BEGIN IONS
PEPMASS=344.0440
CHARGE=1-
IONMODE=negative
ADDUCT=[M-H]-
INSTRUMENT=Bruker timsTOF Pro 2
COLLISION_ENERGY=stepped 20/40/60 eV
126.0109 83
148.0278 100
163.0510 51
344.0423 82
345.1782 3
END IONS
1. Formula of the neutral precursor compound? C16H12ClN3O4
2. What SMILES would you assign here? Cn1c(=O)oc2cc(NC(=O)C(=O)Nc3cccc(Cl)c3)ccc21
3. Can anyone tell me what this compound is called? N'-(3-chlorophenyl)-N-(3-methyl-2-oxo-2,3-dihydro-1,3-benzoxazol-6-yl)ethanediamide
